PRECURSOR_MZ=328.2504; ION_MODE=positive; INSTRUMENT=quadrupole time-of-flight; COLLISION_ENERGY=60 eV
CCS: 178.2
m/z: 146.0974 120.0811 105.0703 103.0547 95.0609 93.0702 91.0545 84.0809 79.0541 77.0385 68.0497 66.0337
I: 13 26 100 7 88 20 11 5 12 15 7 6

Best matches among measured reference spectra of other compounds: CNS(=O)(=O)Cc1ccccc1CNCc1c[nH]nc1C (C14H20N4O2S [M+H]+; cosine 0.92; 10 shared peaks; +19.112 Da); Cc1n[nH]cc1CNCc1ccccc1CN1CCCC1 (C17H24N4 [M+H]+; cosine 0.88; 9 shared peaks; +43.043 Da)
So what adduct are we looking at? [M+H]+
Possible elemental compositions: C16H30FN5O (-1.0 ppm), C19H29N5 (+2.5 ppm), C16H33N5S (-7.8 ppm); 6 CHNOPSFCl formulas within 10 ppm
Determine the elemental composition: C19H29N5
Assign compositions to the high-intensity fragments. 146.0974 C10H12N+, 120.0811 C8H10N+, 105.0703 C8H9+, 95.0609 C5H7N2+, 93.0702 C7H9+, 91.0545 C7H7+, 79.0541 C6H7+, 77.0385 C6H5+
Substructures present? secondary amine; tertiary amine; benzene ring; piperazine; pyrazole
Which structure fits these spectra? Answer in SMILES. CCN1CCN(Cc2ccccc2CNCc2c[nH]nc2C)CC1
